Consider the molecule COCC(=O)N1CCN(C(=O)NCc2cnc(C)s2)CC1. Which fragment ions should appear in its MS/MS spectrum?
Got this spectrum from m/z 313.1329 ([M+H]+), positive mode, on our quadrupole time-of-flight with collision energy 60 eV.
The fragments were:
68.050 (6, C4H6N+), 70.065 (6, C4H8N+), 70.995 (48), 100.023 (24, C4H6NS+), 112.022 (100, C5H6NS+), 113.030 (60, C5H7NS+), 125.072 (10, C6H9N2O+), 155.028 (48, C6H7N2OS+)
CCS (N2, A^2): 159.3
